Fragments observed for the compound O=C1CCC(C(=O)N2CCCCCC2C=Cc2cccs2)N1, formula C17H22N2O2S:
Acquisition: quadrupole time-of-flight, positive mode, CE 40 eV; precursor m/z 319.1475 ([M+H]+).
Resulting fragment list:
INTENSE (>30%): 84.044	97.011	123.027	149.042	191.088
MODERATE (5-30%): 79.054	81.069	98.096	111.026	115.055	129.070	135.027	137.042
FAINT (<5%): 93.069	163.059	189.073
CCS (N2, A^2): 167.0
